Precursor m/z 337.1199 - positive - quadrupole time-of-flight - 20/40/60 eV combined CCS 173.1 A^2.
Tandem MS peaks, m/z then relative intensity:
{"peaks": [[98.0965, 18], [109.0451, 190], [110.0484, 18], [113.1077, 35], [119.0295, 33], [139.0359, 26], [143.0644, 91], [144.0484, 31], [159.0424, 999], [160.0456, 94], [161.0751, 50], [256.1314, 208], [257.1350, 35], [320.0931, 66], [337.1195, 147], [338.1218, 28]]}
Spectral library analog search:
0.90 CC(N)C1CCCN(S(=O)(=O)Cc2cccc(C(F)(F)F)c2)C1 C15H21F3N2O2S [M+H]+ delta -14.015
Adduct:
[M+H]+
State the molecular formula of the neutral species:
C14H19F3N2O2S
Product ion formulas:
320.0931 C14H17F3NO2S+, 161.0751 C6H13N2OS+, 159.0424 C8H6F3+, 119.0295 C8H4F+, 113.1077 C6H13N2+, 109.0451 C7H6F+
Count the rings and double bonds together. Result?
5
Assigned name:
2-methyl-1-{[3-(trifluoromethyl)phenyl]methanesulfonyl}piperidin-4-amine
Deduced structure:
CC1CC(N)CCN1S(=O)(=O)Cc1cccc(C(F)(F)F)c1
